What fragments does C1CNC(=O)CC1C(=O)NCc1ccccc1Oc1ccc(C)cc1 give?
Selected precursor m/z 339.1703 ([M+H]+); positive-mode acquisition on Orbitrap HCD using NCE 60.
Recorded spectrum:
strong (>30%): 91.0541 [C7H7+] 141.0698 [C11H9+] 154.0776 [C12H10+] 169.1012 [C13H13+] 179.0856 [C14H11+] 181.0649 [C13H9O+] 182.0727 [C13H10O+]
medium (5-30%): 55.0178 [C3H3O+] 95.0490 [C6H7O+] 98.0599 [C5H8NO+] 126.0548 [C6H8NO2+] 128.0618 129.0698 152.0621 [C12H8+] 153.0698 [C12H9+] 167.0856 [C13H11+] 169.0652 [C12H9O+] 178.0778 [C14H10+] 195.0806 [C14H11O+] 197.0961 [C14H13O+]
